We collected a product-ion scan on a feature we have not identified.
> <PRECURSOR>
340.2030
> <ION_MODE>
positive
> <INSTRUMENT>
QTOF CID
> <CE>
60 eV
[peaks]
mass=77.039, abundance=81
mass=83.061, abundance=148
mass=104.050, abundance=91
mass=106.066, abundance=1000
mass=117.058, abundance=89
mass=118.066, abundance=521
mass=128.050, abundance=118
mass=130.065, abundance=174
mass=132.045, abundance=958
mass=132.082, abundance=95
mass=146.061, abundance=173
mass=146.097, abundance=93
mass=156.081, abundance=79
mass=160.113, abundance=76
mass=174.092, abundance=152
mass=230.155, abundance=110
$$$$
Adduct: [M+H]+
Formula: C20H25N3O2
Smiles: O=C(CCCc1nc(C2CC2)no1)N1CCCCCc2ccccc21
